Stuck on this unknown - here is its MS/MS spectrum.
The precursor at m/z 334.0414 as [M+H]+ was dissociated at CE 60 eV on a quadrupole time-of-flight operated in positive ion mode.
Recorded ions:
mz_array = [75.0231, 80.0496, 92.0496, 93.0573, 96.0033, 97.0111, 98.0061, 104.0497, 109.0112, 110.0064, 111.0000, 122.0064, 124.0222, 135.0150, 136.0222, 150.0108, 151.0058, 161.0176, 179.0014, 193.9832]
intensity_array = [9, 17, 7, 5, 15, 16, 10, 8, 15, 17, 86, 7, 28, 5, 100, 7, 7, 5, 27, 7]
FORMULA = C15H12ClN3O2S
SMILES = Clc1cccc(-c2noc(-c3cnc(C4CCCO4)s3)n2)c1
